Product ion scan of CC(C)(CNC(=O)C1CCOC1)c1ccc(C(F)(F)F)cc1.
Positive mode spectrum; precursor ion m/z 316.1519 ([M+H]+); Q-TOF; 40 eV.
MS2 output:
71.0501 (42, C4H7O+), 99.0447 (93, C5H7O2+), 109.0454 (26, C7H6F+), 159.0423 (999), 173.0579 (62, C9H8F3+), 201.0894 (36, C11H12F3+)
CCS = 169.9
